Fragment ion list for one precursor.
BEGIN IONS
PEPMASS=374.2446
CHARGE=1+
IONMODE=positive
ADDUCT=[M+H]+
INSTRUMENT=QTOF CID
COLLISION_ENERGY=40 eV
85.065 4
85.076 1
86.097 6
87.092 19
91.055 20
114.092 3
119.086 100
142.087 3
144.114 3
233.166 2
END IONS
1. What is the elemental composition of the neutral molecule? C21H31N3O3
2. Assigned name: 2-methyl-N-{2-[4-(2-methyl-2-phenylpropanoyl)piperazin-1-yl]-2-oxoethyl}butanamide
3. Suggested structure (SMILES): c1ccccc1C(C)(C)C(=O)N1CCN(C(=O)CNC(=O)C(C)CC)CC1
